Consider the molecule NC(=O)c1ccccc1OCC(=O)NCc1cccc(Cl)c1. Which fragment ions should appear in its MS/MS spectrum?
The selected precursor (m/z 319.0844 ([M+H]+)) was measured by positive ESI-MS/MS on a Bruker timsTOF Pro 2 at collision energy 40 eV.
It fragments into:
abundant | 125.015 [C7H6Cl+]
less abundant | 89.038 [C7H5+]
Ion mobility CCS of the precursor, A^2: 173.5
